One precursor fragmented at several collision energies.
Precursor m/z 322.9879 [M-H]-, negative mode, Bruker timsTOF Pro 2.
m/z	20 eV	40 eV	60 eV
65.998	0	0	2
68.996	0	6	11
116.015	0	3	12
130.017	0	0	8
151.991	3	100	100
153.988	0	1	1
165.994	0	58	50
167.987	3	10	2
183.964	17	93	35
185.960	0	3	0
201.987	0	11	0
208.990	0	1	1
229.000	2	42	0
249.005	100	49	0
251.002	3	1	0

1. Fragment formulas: 151.991 C7H3ClNO-; 68.996 CF3-
2. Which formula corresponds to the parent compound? C11H8ClF3N2O2S
3. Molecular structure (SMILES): C(NC(=O)CSc1nc2cc(Cl)ccc2o1)C(F)(F)F
